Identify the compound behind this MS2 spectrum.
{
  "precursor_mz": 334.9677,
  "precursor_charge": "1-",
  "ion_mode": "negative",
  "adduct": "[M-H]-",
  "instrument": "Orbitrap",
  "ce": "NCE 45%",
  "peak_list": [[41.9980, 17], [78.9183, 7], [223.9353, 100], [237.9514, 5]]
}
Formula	C13H9BrN2O4
Groups	imide, benzene ring, aryl bromide
Smiles	O=C1CCC(N2C(=O)c3ccc(Br)cc3C2=O)C(=O)N1
